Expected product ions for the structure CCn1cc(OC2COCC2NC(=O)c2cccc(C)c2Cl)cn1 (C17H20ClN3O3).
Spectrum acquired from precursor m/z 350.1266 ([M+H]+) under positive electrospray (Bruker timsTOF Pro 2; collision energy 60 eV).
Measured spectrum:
strong, over 30%: 125.0158	153.0108. medium, 5 to 30%: 89.0389	99.0001. weak, up to 5%: 113.0715.
CCS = 179.9
